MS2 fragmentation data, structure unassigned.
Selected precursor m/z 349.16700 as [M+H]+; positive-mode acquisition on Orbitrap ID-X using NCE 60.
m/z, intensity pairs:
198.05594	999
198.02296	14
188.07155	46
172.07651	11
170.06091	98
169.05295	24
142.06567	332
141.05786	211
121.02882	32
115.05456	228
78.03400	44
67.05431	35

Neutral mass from [M+H]+: 349.16700 - 1.0073 = 348.1597 Da.
How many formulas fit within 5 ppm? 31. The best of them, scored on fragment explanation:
C17H21FN4O3 -0.1 ppm, 99%
C13H20N10S +1.2 ppm, 91%
C18H25N2O3P -1.6 ppm, 99%
C20H20N4O2 +3.2 ppm, 99%
Fragment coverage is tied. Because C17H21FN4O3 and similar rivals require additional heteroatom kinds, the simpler C20H20N4O2 is chosen (+3.2 ppm; RDBE 13).
Fragment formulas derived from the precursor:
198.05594 C12H8NO2+, loss of C8H13N3
188.07155 C11H10NO2+, loss of C9H11N3
170.06091 C11H8NO+, loss of C9H13N3O
142.06567 C10H8N+, loss of C10H13N3O2
141.05786 C10H7N+, loss of C10H14N3O2
121.02882 C7H5O2+, loss of C13H16N4
78.03400 C5H4N+, loss of C15H17N3O2
67.05431 C5H7+, loss of C15H14N4O2
Interpreted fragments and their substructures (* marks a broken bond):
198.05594 *C(=O)c1ccc(Oc2cccnc2)cc1
188.07155 *Oc1ccc(C(=O)NC2CC(*)C2)cc1
170.06091 *c1ccc(Oc2cccnc2)cc1
121.02882 *Oc1ccc(C(*)=O)cc1
We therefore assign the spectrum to O=C(NC1CC(Cn2cccn2)C1)c1ccc(Oc2cccnc2)cc1, a compound of formula C20H20N4O2.
